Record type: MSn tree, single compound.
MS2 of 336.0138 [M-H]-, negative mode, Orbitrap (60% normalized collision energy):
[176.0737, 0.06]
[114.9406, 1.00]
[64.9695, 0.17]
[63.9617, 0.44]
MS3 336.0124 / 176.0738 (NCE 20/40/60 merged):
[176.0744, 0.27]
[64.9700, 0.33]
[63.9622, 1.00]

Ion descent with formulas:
C12H15ClNO4S2-, minus C5HClO2S gives C7H14NO2S-
What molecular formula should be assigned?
C12H16ClNO4S2
SMILES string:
CC1CC(C)CN(S(=O)(=O)c2cc(C(=O)O)c(Cl)s2)C1
